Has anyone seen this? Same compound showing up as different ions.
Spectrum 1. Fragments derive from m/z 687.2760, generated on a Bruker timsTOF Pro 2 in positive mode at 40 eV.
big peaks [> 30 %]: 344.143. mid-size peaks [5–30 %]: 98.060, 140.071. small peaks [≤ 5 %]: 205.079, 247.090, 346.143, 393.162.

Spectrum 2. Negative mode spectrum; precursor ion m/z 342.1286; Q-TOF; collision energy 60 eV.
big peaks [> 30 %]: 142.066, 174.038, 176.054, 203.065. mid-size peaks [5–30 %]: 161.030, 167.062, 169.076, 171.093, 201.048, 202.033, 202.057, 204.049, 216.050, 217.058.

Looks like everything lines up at 343.1344 from 687.2760 as [2M+H]+, 343.1359 from 342.1286 as [M-H]- neutral.
Predicted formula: C18H21N3O2S
For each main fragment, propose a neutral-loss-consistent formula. from the [M-H]- precursor, 203.065 C11H11N2S-; 202.033 C11H8NOS-; 201.048 C11H9N2S-; 176.054 C10H10NS-; 174.038 C10H8NS-
Enter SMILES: O=C(CC1CCCC(=O)N1)Nc1nc2c3c(ccc2s1)CCCC3
What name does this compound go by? N-{6H,7H,8H,9H-naphtho[1,2-d][1,3]thiazol-2-yl}-2-(6-oxopiperidin-2-yl)acetamide
